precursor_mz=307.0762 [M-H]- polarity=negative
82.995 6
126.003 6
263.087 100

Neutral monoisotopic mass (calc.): 308.0831
Elemental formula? C14H16N2O4S
Product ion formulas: 263.087 C13H15N2O2S-, 126.003 C5H4NOS-, 82.995 C4H3S-
List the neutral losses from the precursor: CO2 (carbon dioxide) to 263.087
Moieties: carboxylic acid, amide, lactam, thiophene
Annotation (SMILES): CC1CC1N1CC(NC(=O)c2ccc(C(=O)O)s2)CC1=O
MS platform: Bruker timsTOF Pro 2
Energy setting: stepped 20/40/60 eV
CCS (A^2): 194.1
